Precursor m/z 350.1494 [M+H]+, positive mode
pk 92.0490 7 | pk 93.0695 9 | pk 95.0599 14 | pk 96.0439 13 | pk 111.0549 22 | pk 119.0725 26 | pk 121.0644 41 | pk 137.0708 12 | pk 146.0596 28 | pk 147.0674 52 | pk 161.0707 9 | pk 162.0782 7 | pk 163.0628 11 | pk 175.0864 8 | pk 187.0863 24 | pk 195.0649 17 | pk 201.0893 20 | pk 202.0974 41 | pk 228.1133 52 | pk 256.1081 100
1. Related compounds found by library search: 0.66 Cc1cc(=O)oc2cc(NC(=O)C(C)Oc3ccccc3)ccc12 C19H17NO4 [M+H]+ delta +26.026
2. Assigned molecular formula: C20H19N3O3
3. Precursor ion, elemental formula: C20H20N3O3+
4. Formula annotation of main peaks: 256.1081 C14H14N3O2+, 228.1133 C13H14N3O+, 202.0974 C11H12N3O+, 187.0863 C11H11N2O+, 147.0674 C9H9NO+, 146.0596 C9H8NO+, 121.0644 C8H9O+, 119.0725 C8H9N+
5. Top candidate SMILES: Cc1ccc(Oc2ccc(NC(=O)C(C)Oc3ccccc3)cc2)nn1
6. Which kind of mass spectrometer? Orbitrap ID-X
7. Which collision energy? NCE 45%
